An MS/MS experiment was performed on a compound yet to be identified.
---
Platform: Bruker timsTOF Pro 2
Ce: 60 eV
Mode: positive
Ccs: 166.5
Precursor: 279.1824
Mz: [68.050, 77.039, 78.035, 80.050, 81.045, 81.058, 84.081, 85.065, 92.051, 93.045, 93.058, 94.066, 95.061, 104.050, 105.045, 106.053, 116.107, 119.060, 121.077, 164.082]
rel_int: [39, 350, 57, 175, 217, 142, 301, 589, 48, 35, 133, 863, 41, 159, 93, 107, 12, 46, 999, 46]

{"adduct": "[M+H]+", "neutral_mass": "278.1743", "precursor_ion": "C14H23N4O2+", "fragments": "121.077 C7H9N2+; 94.066 C6H8N+; 85.065 C5H9O+", "formula": "C14H22N4O2", "rdbe": "6", "smiles": "COC1CC(N(C)C(=O)NC2CCc3[nH]ncc3C2)C1"}
